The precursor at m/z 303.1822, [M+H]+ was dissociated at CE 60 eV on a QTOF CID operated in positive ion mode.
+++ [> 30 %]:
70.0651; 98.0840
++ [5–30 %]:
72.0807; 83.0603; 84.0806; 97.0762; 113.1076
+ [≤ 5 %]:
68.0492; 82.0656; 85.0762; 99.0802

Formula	C16H22N4O2
Smiles	COc1cc(-c2noc(CN3CCNC(C)C3)n2)ccc1C
